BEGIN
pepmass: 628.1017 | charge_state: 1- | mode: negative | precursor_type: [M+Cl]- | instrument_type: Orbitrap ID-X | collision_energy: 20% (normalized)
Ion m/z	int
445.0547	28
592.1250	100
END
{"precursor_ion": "C34H27ClNO5S2-", "neutral_losses": "ClH (hydrogen chloride) to 592.1250", "formula": "C34H27NO5S2", "smiles": "COc1ccc(C(=O)c2ccccc2-c2ccc3c(c2)S(=O)(=O)Cc2cc(C(=O)NCc4ccc(C)cc4)sc2-3)cc1"}
